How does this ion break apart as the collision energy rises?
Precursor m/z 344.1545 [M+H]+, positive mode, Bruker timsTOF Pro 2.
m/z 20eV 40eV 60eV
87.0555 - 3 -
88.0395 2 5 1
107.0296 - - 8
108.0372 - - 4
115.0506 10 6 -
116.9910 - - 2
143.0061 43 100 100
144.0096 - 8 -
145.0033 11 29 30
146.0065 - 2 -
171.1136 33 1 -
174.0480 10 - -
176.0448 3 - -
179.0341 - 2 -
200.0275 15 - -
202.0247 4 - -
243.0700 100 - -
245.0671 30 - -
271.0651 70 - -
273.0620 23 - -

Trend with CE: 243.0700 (C11H13ClFN2O+) dominant early, 143.0061 (C7H5ClF+) dominant late.
Formula: C16H23ClFN3O2
Smiles: CCC(C)NC(=O)C(C)NC(=O)N(C)Cc1ccc(Cl)c(F)c1
